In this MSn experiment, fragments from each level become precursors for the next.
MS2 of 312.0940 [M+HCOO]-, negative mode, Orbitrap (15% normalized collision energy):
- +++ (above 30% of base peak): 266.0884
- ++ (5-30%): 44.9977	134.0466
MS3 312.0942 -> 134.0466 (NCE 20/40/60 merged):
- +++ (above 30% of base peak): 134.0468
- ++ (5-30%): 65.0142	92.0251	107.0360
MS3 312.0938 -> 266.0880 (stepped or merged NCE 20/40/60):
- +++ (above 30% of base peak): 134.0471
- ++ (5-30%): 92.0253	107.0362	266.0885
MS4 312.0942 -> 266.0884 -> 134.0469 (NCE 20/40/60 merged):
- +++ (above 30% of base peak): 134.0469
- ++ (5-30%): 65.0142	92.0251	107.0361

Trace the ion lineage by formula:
C11H14N5O6- -(C6H10O6)-> C5H4N5-
C11H14N5O6- -(CH2O2)-> C10H12N5O4- -(C5H8O4)-> C5H4N5-
Molecular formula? C10H13N5O4. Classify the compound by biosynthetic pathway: Carbohydrates > Nucleosides. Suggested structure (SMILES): Nc1ncnc2c1ncn2C1OC(CO)C(O)C1O. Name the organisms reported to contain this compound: Crocus sativus, Ophiocordyceps sinensis, Panax ginseng and others.
